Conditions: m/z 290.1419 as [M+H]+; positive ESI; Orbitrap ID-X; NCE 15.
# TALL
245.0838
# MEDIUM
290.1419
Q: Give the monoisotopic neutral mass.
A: 289.1346
Q: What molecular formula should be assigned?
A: C16H20ClN3
Q: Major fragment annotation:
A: 245.0838 C14H14ClN2+
Q: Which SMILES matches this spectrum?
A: CN(C)CCN(Cc1ccc(Cl)cc1)c1ccccn1
Q: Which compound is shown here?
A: Chloropyramine
